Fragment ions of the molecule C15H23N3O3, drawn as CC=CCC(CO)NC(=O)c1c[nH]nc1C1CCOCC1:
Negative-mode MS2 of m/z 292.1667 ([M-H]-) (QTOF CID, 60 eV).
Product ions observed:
S, above 30% of base peak: 106.0534 [C6H6N2-]	121.0777 [C7H9N2-]	151.0871 [C8H11N2O-]
M, 5-30%: 119.0632 [C7H7N2-]	120.0337 [C6H4N2O-]	176.0818	177.1044 [C10H13N2O-]	220.1113 [C11H14N3O2-]
CCS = 187.9
